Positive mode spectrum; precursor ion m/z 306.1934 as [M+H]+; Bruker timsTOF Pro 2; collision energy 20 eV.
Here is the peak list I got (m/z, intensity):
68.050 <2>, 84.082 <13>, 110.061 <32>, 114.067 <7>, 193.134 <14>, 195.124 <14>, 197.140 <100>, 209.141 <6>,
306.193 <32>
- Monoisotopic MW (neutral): 305.1852
- Formula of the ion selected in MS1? C15H24N5O2+
- Interpreted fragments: 209.141 C10H17N4O+, 197.140 C9H17N4O+, 195.124 C9H15N4O+, 193.134 C11H17N2O+, 114.067 C4H8N3O+, 110.061 C6H8NO+, 84.082 C5H10N+
- What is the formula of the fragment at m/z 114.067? C4H8N3O+
- Assign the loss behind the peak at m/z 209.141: C5H7NO
- Hallmark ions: 84.082 = tetrahydropyridinium (piperidine type)
- Composition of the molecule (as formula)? C15H23N5O2
- Rings/DBs: 7
- What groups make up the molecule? methoxy; tertiary amine; piperidine
- Candidate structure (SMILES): COCc1n[nH]c(C2CCCCN2Cc2c(C)noc2C)n1
